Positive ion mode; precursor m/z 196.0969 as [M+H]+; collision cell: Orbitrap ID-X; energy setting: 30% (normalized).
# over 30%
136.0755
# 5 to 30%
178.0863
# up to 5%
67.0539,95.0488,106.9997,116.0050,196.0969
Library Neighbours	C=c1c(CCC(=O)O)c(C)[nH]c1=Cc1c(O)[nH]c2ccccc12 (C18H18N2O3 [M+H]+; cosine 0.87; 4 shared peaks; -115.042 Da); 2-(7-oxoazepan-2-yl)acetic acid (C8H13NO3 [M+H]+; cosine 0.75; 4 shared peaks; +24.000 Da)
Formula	C10H13NO3
Fragments	178.0863 C10H12NO2+; 136.0755 C8H10NO+
Neutral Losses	H2O (water) to 178.0863, C2H4O2 (acetic acid) to 136.0755
Groups	carboxylic acid
Smiles	Cc1nc2c(o1)CCCC2CC(=O)O
